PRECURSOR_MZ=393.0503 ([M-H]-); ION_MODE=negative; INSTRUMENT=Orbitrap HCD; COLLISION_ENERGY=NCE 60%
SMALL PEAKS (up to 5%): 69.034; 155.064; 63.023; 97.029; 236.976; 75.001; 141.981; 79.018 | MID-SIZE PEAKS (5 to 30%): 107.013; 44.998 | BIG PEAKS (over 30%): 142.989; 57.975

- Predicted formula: C18H19ClN2O2S2
- Annotated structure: CC1(C)CC2(CC(c3cccs3)c3cc(Cl)c(O)cc3O2)NC(=S)N1
